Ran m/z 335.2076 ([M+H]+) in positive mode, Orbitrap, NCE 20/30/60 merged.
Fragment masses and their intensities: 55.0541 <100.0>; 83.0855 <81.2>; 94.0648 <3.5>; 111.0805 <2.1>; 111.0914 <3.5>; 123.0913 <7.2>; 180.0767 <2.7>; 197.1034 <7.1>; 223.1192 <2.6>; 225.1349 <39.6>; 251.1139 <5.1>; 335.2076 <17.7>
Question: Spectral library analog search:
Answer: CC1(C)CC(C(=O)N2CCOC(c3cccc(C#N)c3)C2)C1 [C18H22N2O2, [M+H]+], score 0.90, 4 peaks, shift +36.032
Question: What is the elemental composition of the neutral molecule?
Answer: C17H26N4O3
Question: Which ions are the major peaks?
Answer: 251.1139 C11H15N4O3+, 225.1349 C10H17N4O2+, 197.1034 C8H13N4O2+, 94.0648 C6H8N+, 83.0855 C6H11+, 55.0541 C4H7+
Question: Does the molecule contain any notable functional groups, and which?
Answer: ester, amide, piperidine
Question: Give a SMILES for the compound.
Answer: C=CC(C)(CC)C(=O)N1CCC(c2nc(C(=O)OCC)n[nH]2)CC1
Question: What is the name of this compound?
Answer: ethyl 3-[1-(2-ethyl-2-methylbut-3-enoyl)piperidin-4-yl]-1H-1,2,4-triazole-5-carboxylate
